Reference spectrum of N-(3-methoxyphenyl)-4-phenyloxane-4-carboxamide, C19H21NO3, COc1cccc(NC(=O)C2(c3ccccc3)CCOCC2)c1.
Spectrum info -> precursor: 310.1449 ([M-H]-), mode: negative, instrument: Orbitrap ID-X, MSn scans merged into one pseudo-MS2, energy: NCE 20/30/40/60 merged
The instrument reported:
41.003|0.03 43.019|0.10 101.040|0.02 115.055|0.09 117.071|0.07 145.066|0.41 157.066|0.04 159.081|0.31 161.096|0.11 310.144|1.00
